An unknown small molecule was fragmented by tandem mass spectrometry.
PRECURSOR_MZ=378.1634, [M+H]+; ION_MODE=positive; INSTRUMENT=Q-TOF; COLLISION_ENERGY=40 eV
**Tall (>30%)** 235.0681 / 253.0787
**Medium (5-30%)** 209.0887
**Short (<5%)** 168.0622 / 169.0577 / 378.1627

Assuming [M+H]+, what neutral mass results? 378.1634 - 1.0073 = 377.1561 Da.
Taking C19H21F2N3O3 from the 94 candidates at 10 ppm (+2.7 ppm error, RDBE 10).
Top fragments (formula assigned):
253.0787 C12H11F2N2O2+, loss of C7H11NO
235.0681 C12H9F2N2O+, loss of C7H13NO2
209.0887 C11H11F2N2+, loss of C8H11NO3
The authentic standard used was (cyclopentylcarbamoyl)methyl 1-(2,4-difluorophenyl)-3,5-dimethyl-1H-pyrazole-4-carboxylate, C19H21F2N3O3, SMILES Cc1nn(-c2ccc(F)cc2F)c(C)c1C(=O)OCC(=O)NC1CCCC1.
